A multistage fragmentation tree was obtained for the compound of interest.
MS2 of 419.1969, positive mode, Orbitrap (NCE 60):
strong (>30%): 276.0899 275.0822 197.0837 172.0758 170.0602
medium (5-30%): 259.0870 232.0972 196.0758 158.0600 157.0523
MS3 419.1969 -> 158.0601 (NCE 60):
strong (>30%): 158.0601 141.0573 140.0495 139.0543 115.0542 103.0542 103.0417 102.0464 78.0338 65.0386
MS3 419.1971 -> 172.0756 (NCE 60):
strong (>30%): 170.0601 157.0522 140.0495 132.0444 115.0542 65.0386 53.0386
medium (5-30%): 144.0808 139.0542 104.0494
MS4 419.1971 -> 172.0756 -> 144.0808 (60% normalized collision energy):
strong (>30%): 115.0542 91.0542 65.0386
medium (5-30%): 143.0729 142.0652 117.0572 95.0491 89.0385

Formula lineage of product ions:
C25H27N2O4+ -(C15H19NO3)-> C10H8NO+
C25H27N2O4+ -(C14H17NO3)-> C11H10NO+ -(CO)-> C10H10N+
Adduct: [M+H]+
Formula: C25H26N2O4
Smiles: CCN1C(=CC=Cc2oc3ccccc3[n+]2CCCCCC(=O)[O-])Oc2ccccc21
Name: CY2
